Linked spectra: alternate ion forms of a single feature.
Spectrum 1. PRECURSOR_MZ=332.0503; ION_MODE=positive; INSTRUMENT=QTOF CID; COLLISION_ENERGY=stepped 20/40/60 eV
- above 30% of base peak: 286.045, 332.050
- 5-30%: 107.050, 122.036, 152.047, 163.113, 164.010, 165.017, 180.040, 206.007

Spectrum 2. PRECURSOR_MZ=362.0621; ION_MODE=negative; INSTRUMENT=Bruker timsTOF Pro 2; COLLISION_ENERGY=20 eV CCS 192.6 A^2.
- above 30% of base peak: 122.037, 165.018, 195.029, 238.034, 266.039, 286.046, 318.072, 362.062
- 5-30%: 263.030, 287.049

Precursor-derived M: 363.0692 from 332.0503 as [M+H-CH3OH]+, 363.0694 from 362.0621 as [M-H]-.
Q: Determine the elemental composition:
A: C16H14FN3O4S
Q: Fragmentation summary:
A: from the [M-H]- precursor, 318.072 C15H13FN3O2S-, 286.046 C14H9FN3OS-, 238.034 C11H9FNO2S-, 195.029 C10H8FOS-, 122.037 C5H4N3O-
Q: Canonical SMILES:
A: COCc1c(C(=O)Nc2ccn(CC(=O)O)n2)sc2cccc(F)c12
